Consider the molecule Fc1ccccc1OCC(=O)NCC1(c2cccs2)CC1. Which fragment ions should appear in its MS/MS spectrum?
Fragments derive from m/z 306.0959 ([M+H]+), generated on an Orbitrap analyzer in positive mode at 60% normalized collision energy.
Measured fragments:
```text
97.0102   100 <C5H5S+>
97.0444   57 <C6H6F+>
125.0393   45 <C7H6FO+>
109.0103   40 <C6H5S+>
95.0487   20 <C6H7O+>
111.0259   19 <C6H7S+>
137.0416   17 <C8H9S+>
58.9947   15
103.0538   15
110.9895   11
123.0349   10
135.0259   9 <C8H7S+>
```
